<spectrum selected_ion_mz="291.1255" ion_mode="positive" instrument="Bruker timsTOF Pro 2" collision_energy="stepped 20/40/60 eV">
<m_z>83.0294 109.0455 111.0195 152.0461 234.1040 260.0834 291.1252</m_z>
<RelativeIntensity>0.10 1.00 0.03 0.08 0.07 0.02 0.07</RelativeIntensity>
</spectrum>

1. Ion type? [M+H]+
2. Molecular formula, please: C14H15FN4O2
3. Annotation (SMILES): COc1cc(NC(=O)N(C)Cc2ccc(F)cc2)ncn1
